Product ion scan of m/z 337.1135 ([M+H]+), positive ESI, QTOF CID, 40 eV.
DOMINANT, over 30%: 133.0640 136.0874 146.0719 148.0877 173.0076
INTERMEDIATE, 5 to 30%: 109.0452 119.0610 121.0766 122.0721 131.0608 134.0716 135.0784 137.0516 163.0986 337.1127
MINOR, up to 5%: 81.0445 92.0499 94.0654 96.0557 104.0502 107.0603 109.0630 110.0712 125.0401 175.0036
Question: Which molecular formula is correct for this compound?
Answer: C15H17FN4O2S
Question: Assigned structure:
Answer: Cc1cccc(F)c1S(=O)(=O)N1CCCC1c1ccc(N)nn1
